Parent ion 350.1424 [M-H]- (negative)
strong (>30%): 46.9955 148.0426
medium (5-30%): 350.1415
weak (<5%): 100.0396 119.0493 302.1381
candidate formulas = C12H26N5O3PS (+0.8 ppm), C11H19F6N5O (+0.8 ppm), C18H25NO4S (-2.1 ppm), C17H23FN3O2P (-4.3 ppm); 28 CHNOPSFCl formulas within 5 ppm
formula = C18H25NO4S
smiles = CSCCC(NC(=O)Cc1ccc2c(c1)CCC(C)(C)O2)C(=O)O
instrument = Orbitrap ID-X
collision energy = merged NCE 20/30/60
